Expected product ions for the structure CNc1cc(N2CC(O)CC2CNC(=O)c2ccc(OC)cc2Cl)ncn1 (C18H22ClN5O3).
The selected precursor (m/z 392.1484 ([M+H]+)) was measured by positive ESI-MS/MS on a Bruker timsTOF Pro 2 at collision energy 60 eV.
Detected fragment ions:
s (>30%): [169.0057 [C8H6ClO2+]]
m (5-30%): [125.9872, 111.0000 [C6H4Cl+], 77.0394 [C6H5+], 207.1246 [C10H15N4O+], 189.1143 [C10H13N4+], 141.0106 [C7H6ClO+], 149.0826 [C7H9N4+]]
Ion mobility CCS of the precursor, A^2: 195.0
